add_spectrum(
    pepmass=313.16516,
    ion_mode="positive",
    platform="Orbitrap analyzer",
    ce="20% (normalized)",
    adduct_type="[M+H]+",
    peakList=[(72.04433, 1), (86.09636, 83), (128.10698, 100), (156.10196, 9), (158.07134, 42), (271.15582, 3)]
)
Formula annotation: C17H20N4O2
Equivalents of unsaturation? 10
Predicted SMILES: CC(=O)NC(CC(C)C)c1nc(-c2ccc3[nH]ccc3c2)no1
